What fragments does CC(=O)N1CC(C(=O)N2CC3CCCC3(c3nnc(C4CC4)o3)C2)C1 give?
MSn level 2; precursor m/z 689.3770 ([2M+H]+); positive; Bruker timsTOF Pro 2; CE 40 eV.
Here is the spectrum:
{"mz": [220.1443, 232.1454, 274.1555, 304.1661, 345.1923],
 "I": [0.04, 0.27, 0.13, 0.05, 1.00]}
